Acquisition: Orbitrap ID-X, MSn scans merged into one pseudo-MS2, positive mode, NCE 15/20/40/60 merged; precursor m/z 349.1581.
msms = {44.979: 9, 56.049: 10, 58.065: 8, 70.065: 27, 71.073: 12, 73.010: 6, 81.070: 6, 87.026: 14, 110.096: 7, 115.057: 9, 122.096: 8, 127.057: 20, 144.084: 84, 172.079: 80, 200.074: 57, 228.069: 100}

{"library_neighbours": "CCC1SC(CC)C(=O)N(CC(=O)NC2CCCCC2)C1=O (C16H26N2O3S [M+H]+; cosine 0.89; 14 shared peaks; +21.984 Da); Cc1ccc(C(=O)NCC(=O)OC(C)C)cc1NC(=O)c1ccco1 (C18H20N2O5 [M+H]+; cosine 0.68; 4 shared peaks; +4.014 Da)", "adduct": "[M+H]+", "formula": "C18H24N2O3S", "precursor_ion": "C18H25N2O3S+", "fragments": "228.069 C10H14NO3S+; 200.074 C9H14NO2S+; 172.079 C8H14NOS+; 144.084 C7H14NS+; 70.065 C4H8N+", "smiles": "C1(=O)C(CC)SC(CC)C(=O)N1CC(=O)Nc1cccc(C)c1C"}
